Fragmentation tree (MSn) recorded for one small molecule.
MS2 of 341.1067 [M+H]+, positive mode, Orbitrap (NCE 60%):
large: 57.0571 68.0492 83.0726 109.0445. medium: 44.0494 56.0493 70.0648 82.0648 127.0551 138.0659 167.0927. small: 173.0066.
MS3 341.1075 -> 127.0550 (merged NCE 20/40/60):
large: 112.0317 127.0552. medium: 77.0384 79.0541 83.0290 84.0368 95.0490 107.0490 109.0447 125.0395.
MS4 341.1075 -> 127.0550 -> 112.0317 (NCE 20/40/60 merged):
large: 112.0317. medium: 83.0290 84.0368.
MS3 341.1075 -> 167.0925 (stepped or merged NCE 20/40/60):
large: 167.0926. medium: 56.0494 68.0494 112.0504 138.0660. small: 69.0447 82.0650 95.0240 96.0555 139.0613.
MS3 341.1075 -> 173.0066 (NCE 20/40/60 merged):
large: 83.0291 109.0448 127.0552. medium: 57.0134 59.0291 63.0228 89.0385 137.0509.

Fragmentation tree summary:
C14H18FN4O3S+ -(C7H7FO2S)-> C7H11N4O+
C14H18FN4O3S+ -(C7H12N4O)-> C7H6FO2S+
Suggest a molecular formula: C14H17FN4O3S
Best-matching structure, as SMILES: Fc1cc(C)cc(S(=O)(=O)N2CCCC(c3n[nH]c(=O)[nH]3)C2)c1
